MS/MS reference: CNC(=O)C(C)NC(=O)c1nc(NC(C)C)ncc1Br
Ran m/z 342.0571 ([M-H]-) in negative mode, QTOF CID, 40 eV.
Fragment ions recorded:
Abundant [> 30 %]: 78.9191 [Br-]; 127.0508 [C5H7N2O2-]
Less abundant [5–30 %]: 112.0276; 213.9981 [C7H9BrN3-]
Low abundance [≤ 5 %]: 83.0610 [C4H7N2-]; 99.0565 [C4H7N2O-]; 171.9516 [C4H3BrN3-]
